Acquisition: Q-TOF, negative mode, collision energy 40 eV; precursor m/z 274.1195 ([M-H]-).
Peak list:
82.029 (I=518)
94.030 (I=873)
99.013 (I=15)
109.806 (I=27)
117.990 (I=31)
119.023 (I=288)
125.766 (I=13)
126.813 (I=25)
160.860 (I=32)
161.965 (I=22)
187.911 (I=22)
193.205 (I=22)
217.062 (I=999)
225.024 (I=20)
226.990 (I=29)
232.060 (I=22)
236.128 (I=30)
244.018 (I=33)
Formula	C14H17N3O3
Smiles	Cc1noc(C)c1C(C)(C)NC(=O)c1cncc(O)c1
Name	N-[2-(3,5-dimethyl-1,2-oxazol-4-yl)propan-2-yl]-5-hydroxypyridine-3-carboxamide
